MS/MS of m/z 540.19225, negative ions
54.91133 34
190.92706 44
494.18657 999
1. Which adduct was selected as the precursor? [M+HCOO]-
2. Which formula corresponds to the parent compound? C25H29N5O4S
3. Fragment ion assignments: 494.18657 C25H28N5O4S-
4. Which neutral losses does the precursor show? CH2O2 (formic acid from the adduct) to 494.18657
5. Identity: 1-[(3,5-DIMETHYL-1-PHENYL-1H-PYRAZOL-4-YL)SULFONYL]-N-(4-ACETAMIDOPHENYL)PIPERIDINE-4-CARBOXAMIDE
6. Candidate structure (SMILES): CC(=O)Nc1ccc(NC(=O)C2CCN(S(=O)(=O)c3c(C)nn(-c4ccccc4)c3C)CC2)cc1
7. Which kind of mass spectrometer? Orbitrap ID-X
8. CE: NCE 20%
